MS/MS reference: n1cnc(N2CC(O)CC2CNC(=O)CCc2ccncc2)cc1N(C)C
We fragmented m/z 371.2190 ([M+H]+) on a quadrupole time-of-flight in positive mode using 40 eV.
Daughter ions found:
high (>30%)	371.2192 [C19H27N6O2+]	221.1403 [C11H17N4O+]	203.1296 [C11H15N4+]
mid (5-30%)	353.2079 [C19H25N6O+]	238.1659 [C11H20N5O+]	220.1563 [C11H18N5+]	181.1088 [C8H13N4O+]	151.0983 [C7H11N4+]	139.0982 [C6H11N4+]	134.0608 [C8H8NO+]	106.0652 [C7H8N+]	82.0653 [C5H8N+]
